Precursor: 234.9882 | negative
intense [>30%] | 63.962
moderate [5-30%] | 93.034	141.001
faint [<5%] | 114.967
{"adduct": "[M-H]-", "candidate_formulas": "C8H6F2O4S (0.0 ppm), C5H11Cl2FN2OS (+0.7 ppm), C6H9ClN4S2 (-1.0 ppm), C4H11ClFN2O2PS (+1.4 ppm), C7H4F3N2O2P (-3.3 ppm); 14 CHNOPSFCl formulas within 5 ppm", "formula": "C8H6F2O4S", "smiles": "O=C(O)c1ccccc1S(=O)(=O)C(F)F", "name": "2-difluoromethanesulfonylbenzoic acid", "instrument": "Orbitrap ID-X", "collision_energy": "NCE 60%"}
